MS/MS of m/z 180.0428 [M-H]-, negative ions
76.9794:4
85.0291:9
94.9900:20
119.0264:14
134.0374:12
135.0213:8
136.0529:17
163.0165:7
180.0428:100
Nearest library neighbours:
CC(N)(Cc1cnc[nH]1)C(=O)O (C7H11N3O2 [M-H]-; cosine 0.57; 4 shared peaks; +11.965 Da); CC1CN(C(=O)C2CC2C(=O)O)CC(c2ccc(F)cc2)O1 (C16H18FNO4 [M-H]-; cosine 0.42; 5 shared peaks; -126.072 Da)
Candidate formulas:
C5H12NO4P (-1.8 ppm), C6H12ClNO3 (-2.7 ppm)
Top-ranked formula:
C5H12NO4P
Annotate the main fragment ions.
136.0529 C4H11NO2P-; 134.0374 C4H9NO2P-; 119.0264 C4H8O2P-
What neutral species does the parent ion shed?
CO2 (carbon dioxide) to 136.0529, CH2O2 (formic acid (or H2O + CO)) to 134.0374
Chemotaxonomic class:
Amino acids, peptides, and analogues
NP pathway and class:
Amino acids and Peptides; Small peptides; Aminoacids
Elucidated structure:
CP(=O)(O)CCC(N)C(=O)O
Assigned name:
Phosphinothricin
Which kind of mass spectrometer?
Orbitrap ID-X
Which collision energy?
NCE 20%
